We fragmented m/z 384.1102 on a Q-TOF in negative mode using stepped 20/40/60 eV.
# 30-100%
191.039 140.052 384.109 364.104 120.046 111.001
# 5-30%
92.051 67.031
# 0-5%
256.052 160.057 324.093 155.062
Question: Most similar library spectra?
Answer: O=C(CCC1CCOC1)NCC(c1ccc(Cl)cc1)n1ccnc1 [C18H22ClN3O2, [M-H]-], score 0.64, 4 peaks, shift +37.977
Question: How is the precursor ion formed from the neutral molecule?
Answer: [M-H]-
Question: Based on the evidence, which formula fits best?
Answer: C18H19ClF3N3O
Question: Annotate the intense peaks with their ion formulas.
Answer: 364.104 C18H17ClF2N3O-, 191.039 C10H8ClN2-, 140.052 C7H7FNO-, 111.001 C6H4Cl-, 92.051 C6H6N-
Question: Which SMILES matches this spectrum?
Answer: O=C(NCC(c1ccc(Cl)cc1)n1ccnc1)C1CCCC1C(F)(F)F
